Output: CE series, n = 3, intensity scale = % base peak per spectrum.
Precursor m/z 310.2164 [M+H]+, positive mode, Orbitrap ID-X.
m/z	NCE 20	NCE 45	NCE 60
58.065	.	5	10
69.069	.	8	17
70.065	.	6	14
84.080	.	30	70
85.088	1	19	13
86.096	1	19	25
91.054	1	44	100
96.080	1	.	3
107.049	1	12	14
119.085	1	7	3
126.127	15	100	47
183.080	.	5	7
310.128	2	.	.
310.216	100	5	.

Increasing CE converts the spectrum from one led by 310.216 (C21H28NO+) to one led by 91.054 (C7H7+).
formula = C21H27NO
class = Diphenylmethanes
name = Benproperine
smiles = CC(COc1ccccc1Cc1ccccc1)N1CCCCC1
